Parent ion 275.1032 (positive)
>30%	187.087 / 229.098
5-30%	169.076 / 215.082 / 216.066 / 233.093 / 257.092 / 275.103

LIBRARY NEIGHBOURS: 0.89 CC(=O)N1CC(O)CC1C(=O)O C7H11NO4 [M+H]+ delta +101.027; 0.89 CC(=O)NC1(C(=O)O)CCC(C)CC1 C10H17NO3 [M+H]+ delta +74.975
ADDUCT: [M+H]+
NEUTRAL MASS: 274.0954
CANDIDATE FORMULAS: C6H16ClFN6O3 (+1.0 ppm), C14H14N2O4 (+2.1 ppm), C12H19O5P (-4.0 ppm), C11H18ClF3O2 (+4.3 ppm), C10H18F3O3P (+5.0 ppm); 17 CHNOPSFCl formulas within 5 ppm
FORMULA: C14H14N2O4
SMILES: CC(=O)NC(Cc1c[nH]c2ccccc(=O)c12)C(=O)O
INSTRUMENT: Orbitrap ID-X
COLLISION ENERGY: 20% (normalized)
